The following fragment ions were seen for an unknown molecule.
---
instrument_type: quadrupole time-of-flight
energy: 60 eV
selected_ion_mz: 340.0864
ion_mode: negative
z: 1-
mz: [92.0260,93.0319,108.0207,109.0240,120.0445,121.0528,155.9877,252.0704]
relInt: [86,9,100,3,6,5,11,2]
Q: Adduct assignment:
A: [M-H]-
Q: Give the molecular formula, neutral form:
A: C15H19NO6S
Q: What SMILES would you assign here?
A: CN(CC1=CCCOC1)S(=O)(=O)c1ccc(OCC(=O)O)cc1
Q: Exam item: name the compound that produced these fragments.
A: 2-(4-{[(5,6-dihydro-2H-pyran-3-yl)methyl](methyl)sulfamoyl}phenoxy)acetic acid
